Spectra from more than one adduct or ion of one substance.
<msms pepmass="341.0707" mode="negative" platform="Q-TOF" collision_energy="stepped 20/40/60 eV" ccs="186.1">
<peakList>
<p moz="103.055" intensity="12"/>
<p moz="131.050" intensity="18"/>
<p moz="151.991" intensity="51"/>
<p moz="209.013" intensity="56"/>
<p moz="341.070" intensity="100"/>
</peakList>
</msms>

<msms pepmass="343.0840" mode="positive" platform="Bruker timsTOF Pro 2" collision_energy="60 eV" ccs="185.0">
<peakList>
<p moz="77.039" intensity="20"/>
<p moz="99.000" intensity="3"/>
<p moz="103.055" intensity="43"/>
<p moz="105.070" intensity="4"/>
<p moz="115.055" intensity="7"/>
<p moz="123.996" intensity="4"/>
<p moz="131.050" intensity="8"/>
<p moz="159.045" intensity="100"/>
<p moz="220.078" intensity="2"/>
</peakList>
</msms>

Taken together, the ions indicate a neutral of 342.0780 from 341.0707 as [M-H]-; 342.0767 from 343.0840 as [M+H]+.
Anyone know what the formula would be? C18H15ClN2O3. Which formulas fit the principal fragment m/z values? from the [M+H]+ precursor, 159.045 C10H7O2+; 131.050 C9H7O+; 115.055 C9H7+; 103.055 C8H7+; 77.039 C6H5+. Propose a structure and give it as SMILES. CNC(=O)c1cc(NC(=O)c2oc3ccccc3c2C)ccc1Cl.
